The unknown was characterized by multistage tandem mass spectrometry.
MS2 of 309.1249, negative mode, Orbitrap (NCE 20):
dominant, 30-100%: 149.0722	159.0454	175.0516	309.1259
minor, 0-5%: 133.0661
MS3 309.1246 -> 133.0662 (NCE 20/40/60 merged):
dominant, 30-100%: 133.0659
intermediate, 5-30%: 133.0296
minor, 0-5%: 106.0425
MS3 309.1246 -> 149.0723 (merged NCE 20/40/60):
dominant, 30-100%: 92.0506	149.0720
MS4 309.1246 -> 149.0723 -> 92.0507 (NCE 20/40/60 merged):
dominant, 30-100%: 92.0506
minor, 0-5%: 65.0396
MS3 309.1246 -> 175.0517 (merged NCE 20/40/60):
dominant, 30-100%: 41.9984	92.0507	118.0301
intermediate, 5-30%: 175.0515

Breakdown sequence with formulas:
C18H17N2O3- -(C9H8N2O2)-> C9H9O-
C18H17N2O3- -(C10H8O2)-> C8H9N2O- -(C2H3NO)-> C6H6N-
C18H17N2O3- -(C9H10O)-> C9H7N2O2-
The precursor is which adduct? [M-H]-
Molecular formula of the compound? C18H18N2O3
Tentative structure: CNC(=O)c1cccc(NC(=O)C2CCOc3ccccc32)c1
